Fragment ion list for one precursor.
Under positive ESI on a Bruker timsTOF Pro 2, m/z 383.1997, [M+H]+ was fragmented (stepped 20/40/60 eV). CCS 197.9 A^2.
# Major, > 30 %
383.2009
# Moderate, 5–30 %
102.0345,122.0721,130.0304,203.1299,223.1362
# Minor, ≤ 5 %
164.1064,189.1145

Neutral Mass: 382.1917
Fragments: 223.1362 C11H16FN4+, 130.0304 C8H4NO+
Formula: C20H23FN6O
Smiles: c1cnc(N(C)C)nc1N1CC(F)CC1CN(C)C(=O)c1ccc(C#N)cc1
